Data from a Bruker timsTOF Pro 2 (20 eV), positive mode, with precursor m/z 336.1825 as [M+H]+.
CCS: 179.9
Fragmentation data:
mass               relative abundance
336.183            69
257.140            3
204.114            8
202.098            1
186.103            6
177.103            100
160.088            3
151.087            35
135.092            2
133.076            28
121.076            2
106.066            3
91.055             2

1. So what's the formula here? C19H21N5O
2. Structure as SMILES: c1ccc(Cn2ncnc2C2COCCN2Cc2ccncc2)cc1
